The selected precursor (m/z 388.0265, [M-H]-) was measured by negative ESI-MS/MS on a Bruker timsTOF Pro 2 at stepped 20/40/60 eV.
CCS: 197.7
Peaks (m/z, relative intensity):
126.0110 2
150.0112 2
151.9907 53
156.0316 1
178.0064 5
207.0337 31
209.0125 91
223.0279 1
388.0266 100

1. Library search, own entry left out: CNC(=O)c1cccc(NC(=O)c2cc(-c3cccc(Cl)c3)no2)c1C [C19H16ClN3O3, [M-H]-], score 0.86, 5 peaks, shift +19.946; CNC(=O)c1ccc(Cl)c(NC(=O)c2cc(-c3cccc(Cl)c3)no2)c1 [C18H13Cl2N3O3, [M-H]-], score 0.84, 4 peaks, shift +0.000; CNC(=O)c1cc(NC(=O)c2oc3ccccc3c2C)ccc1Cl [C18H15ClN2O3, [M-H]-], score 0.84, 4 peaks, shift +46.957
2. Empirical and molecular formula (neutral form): C18H13Cl2N3O3
3. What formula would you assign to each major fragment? 209.0125 C9H6ClN2O2-; 207.0337 C10H8ClN2O-; 178.0064 C9H5ClNO-; 151.9907 C7H3ClNO-
4. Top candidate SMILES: CNC(=O)c1ccc(NC(=O)c2cc(-c3cccc(Cl)c3)no2)cc1Cl
5. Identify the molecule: N-[3-chloro-4-(methylcarbamoyl)phenyl]-3-(3-chlorophenyl)-1,2-oxazole-5-carboxamide
